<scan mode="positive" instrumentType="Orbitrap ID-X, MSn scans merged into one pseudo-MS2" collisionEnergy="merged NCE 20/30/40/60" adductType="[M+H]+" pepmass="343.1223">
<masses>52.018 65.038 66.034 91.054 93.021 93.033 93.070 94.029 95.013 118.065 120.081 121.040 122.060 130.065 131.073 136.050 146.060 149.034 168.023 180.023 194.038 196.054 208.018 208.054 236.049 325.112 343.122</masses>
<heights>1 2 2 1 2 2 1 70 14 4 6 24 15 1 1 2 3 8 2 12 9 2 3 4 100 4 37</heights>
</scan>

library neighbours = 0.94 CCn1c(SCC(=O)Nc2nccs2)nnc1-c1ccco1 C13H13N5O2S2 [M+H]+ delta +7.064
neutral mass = 342.1150
candidate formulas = C17H18N4O2S (-0.1 ppm), C15H20FN2O4P (+1.6 ppm), C10H18N10S2 (-2.1 ppm), C10H21ClFN6O2P (+4.1 ppm); 38 CHNOPSFCl formulas within 5 ppm
formula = C17H18N4O2S
smiles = o1cccc1-c1nnc(SCC(=O)Nc2ccccc2C)n1CC
